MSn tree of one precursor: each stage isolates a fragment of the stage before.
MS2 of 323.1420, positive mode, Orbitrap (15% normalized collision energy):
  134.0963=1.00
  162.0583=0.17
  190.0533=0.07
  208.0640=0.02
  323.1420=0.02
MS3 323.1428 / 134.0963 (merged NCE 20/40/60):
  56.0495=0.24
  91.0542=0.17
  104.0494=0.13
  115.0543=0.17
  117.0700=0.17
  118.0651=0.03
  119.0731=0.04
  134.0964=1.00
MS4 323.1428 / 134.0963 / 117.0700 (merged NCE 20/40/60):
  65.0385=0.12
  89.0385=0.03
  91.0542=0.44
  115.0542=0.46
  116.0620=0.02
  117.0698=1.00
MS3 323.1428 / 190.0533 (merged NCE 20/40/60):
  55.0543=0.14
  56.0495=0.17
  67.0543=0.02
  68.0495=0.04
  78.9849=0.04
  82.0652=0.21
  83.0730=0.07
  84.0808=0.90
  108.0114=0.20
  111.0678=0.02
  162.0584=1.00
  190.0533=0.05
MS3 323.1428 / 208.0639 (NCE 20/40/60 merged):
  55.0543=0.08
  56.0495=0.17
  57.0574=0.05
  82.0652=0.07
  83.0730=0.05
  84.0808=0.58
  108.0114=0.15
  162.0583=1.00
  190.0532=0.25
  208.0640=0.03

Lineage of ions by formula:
C16H23N2O3S+, minus C7H11NO3S gives C9H12N+, minus H3N gives C9H9+
C16H23N2O3S+, minus C9H11N gives C7H12NO3S+
What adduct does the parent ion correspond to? [M+H]+
What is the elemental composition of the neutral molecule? C16H22N2O3S
Structure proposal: CS(=O)(=O)N1CCC(C(=O)NC2(c3ccccc3)CC2)CC1
